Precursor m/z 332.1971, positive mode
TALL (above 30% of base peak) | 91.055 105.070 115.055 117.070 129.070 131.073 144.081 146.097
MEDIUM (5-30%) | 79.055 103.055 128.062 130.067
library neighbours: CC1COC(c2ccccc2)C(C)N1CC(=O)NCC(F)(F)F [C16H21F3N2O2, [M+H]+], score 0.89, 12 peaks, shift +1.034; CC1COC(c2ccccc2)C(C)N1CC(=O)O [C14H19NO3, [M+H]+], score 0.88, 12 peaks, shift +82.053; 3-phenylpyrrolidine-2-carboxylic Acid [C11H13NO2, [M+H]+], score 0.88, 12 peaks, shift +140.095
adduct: [M+H]+
candidate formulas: C10H27ClFN7O2 (-0.2 ppm), C18H25N3O3 (+0.7 ppm), C16H27F2N3S (+1.4 ppm), C17H30ClNO3 (-4.8 ppm); 23 CHNOPSFCl formulas within 10 ppm
formula: C18H25N3O3
smiles: CC1COC(c2ccccc2)C(C)N1CC(=O)NC(=O)NC1CC1
instrument: Bruker timsTOF Pro 2
collision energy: 60 eV
ccs: 183.7
